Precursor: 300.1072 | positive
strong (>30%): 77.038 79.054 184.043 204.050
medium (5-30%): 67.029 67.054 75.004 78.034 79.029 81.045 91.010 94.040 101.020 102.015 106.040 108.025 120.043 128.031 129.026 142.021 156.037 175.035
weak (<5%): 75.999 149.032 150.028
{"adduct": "[M+H]+", "candidate_formulas": "C14H16ClF2N3 (-0.5 ppm), C8H18ClN5O5 (+0.9 ppm), C12H12F3N5O (+1.8 ppm), C13H17NO7 (-1.9 ppm), C10H18FNO8 (-5.8 ppm); 33 CHNOPSFCl formulas within 10 ppm", "formula": "C12H12F3N5O", "precursor_ion": "C12H13F3N5O+", "smiles": "OCC1C=CC(Nc2ccc3nnc(C(F)(F)F)n3n2)C1", "instrument": "Bruker timsTOF Pro 2", "collision_energy": "60 eV", "ccs": "163.2"}
